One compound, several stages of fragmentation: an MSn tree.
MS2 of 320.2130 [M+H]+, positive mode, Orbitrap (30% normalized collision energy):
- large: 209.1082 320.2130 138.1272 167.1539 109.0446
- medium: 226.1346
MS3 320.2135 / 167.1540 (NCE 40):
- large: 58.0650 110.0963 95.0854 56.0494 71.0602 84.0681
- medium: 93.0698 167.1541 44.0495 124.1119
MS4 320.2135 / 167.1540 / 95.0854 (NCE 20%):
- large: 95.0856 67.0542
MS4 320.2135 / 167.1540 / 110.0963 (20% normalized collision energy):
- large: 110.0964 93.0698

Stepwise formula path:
C18H27FN3O+, minus C8H8FNO gives C10H19N2+, minus C3H8N2 gives C7H11+
C18H27FN3O+, minus C8H8FNO gives C10H19N2+, minus C3H7N gives C7H12N+
{"formula": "C18H26FN3O", "smiles": "O=C(CN1CCNCC12CCCCC2)NCc1ccc(F)cc1"}
